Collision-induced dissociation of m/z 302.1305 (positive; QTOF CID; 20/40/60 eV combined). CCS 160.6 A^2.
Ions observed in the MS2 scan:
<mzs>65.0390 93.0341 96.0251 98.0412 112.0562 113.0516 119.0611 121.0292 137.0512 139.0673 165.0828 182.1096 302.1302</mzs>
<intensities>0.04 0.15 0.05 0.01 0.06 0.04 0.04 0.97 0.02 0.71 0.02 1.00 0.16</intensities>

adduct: [M+H]+
fragments: 182.1096 C9H13FN3+, 139.0673 C7H8FN2+, 121.0292 C7H5O2+, 113.0516 C5H6FN2+, 96.0251 C5H3FN+, 65.0390 C5H5+
formula: C16H16FN3O2
smiles: O=C(c1ccccc1O)N1CCN(c2ncccc2F)CC1
name: 2-[4-(3-fluoropyridin-2-yl)piperazine-1-carbonyl]phenol
